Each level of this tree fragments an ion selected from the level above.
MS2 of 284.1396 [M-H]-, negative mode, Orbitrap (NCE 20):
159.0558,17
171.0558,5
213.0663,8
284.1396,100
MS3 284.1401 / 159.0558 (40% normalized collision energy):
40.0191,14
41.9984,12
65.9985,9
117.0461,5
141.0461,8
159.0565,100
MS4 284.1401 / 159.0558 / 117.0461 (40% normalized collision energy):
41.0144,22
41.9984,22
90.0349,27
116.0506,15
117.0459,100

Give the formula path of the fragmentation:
C16H18N3O2-, minus C7H11NO gives C9H7N2O-, minus C2H2O gives C7H5N2-
Q: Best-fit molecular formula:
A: C16H19N3O2
Q: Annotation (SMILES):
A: CC1CC1NC(=O)CCCc1nc2ccccc2c(=O)[nH]1
